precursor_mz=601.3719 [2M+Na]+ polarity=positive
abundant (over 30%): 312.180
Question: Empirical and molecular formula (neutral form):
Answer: C15H23N5O
Question: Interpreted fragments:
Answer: 312.180 C15H23N5NaO+
Question: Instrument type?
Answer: Bruker timsTOF Pro 2
Question: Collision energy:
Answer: 20 eV
Question: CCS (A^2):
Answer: 251.8
